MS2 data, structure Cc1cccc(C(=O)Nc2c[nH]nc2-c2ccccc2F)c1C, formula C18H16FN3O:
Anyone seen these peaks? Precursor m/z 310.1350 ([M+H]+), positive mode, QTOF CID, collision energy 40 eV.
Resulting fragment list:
- High [over 30%]: 105.0709	133.0655
- Mid [5 to 30%]: 77.0399	79.0557	103.0555	186.0468	204.0575
- Low [up to 5%]: 149.0521	292.1253
CCS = 179.2
